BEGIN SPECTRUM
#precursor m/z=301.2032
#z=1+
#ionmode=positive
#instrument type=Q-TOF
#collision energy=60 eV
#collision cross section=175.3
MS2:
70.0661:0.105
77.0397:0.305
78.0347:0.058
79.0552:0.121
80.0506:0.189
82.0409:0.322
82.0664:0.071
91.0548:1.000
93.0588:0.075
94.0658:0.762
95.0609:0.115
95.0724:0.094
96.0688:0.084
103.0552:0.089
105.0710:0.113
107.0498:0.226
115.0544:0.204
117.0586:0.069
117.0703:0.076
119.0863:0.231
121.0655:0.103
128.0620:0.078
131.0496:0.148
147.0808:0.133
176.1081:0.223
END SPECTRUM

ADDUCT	[M+H]+
NEUTRAL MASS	300.1950
PRECURSOR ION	C17H25N4O+
FRAGMENTS	119.0863 C9H11+; 94.0658 C6H8N+; 91.0548 C7H7+; 82.0409 C3H4N3+; 77.0397 C6H5+
DIAGNOSTIC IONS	91.0548 = benzyl/tropylium, 77.0397 = phenyl
FORMULA	C17H24N4O
RDBE	8
GROUPS	tertiary amine; benzene ring
SMILES	CC1COc2ccccc2CN1Cc1cn(C(C)(C)C)nn1
